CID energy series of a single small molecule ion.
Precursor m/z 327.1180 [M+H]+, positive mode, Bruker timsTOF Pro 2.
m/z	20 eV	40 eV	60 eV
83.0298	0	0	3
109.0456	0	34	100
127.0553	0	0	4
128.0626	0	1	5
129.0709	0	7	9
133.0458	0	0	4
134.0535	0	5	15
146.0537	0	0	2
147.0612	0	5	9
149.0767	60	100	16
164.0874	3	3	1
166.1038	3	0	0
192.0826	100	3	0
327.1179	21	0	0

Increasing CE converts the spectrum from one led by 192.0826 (C11H11FNO+) to one led by 109.0456 (C7H6F+).
Determine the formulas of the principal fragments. 192.0826 C11H11FNO+; 149.0767 C10H10F+; 134.0535 C9H7F+; 109.0456 C7H6F+
Composition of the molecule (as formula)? C15H19FN2O3S
Resolved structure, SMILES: C1CN(C(=O)NC2CCS(=O)(=O)C2)CC1c1cccc(F)c1
